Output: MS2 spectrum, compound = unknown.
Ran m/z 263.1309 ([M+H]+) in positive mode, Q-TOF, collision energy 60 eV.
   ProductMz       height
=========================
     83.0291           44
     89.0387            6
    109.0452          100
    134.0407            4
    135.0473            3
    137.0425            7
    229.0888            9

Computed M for [M+H]+: 263.1309 - 1.0073 = 262.1236
Considering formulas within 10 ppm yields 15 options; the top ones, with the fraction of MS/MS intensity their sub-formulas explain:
C5H17ClF2N8 +1.3 ppm, 58%
C10H16F2N4O2 -1.9 ppm, 86%
C13H15FN4O +2.4 ppm, 89%
C11H20FN2O2P -3.9 ppm, 84%
C13H23FS2 +4.2 ppm, 26%
Most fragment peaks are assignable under C13H15FN4O, so it is kept (+2.4 ppm, RDBE 8).
Main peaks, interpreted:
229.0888 C12H10FN4+, loss of CH6O
135.0473 C8H6FN+, loss of C5H10N3O
134.0407 C8H5FN+, loss of C5H11N3O
109.0452 C7H6F+, loss of C6H10N4O; fluorobenzyl
89.0387 C7H5+, loss of C6H11FN4O
Pretty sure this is Cc1ccc(F)cc1C(=O)Nc1nnc(C(C)C)[nH]1 - formula checks out as C13H15FN4O.
